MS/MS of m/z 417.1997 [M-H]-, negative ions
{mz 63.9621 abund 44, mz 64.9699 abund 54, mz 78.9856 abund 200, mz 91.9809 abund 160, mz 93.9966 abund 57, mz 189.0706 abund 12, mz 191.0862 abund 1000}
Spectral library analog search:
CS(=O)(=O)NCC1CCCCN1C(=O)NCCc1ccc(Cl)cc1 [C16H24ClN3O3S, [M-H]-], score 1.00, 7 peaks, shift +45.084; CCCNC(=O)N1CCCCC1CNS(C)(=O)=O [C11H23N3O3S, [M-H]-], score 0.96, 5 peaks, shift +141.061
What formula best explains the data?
C18H34N4O3S2
Top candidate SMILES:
CS(=O)(=O)NCC1CCCCN1C(=O)NCC1(N2CCSCC2)CCCC1
Which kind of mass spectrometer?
Orbitrap ID-X
Which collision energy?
NCE 60%
